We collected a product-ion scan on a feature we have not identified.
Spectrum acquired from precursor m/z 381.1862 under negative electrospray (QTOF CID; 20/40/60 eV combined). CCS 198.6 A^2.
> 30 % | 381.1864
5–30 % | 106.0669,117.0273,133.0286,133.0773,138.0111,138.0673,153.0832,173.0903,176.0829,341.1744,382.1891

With [M-H]- as the ion type, we get M = 381.1862 + 1.0073 = 382.1935.
Accurate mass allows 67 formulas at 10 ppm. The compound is C17H24F2N6O2 (+1.6 ppm, 8 rings plus double bonds).
What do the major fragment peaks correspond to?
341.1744 C17H21N6O2-, loss of F2H2
176.0829 C9H10N3O-, loss of C8H13F2N3O
173.0903 C8H11F2N2-, loss of C9H12N4O2
153.0832 C8H10FN2-, loss of C9H13FN4O2
138.0673 C6H8N3O-, loss of C11H15F2N3O
138.0111 C5HFN3O-, loss of C12H22FN3O
133.0773 C8H9N2-, loss of C9H14F2N4O2
117.0273 C4H3F2N2-, loss of C13H20N4O2
Identified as COCc1nc2n(n1)CC(NC(=O)c1cnn(CC(C)C)c1C(F)F)CC2 (molecular formula C17H24F2N6O2).
